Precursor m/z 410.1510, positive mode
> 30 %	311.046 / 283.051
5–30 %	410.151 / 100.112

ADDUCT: [M+H]+
FORMULA: C20H22F3N3OS
FRAGMENTS: 311.046 C14H10F3N2OS+; 283.051 C13H10F3N2S+; 100.112 C6H14N+
SMILES: CC1CCCN(C(=O)C(C)Sc2nc(-c3ccccc3)cc(C(F)(F)F)n2)C1
INSTRUMENT: Orbitrap ID-X
COLLISION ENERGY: 20% (normalized)
